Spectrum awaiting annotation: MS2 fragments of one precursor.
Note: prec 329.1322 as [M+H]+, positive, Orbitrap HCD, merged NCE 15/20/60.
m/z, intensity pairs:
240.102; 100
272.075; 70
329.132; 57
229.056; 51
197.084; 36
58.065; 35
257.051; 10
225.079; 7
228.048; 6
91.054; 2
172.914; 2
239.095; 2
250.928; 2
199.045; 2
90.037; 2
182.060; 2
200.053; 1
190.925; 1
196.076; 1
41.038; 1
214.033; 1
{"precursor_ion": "C18H21N2O2S+", "formula": "C18H20N2O2S", "smiles": "COc1ccc2nc3ccc(OC)cc3c(SCCCN)c2c1"}
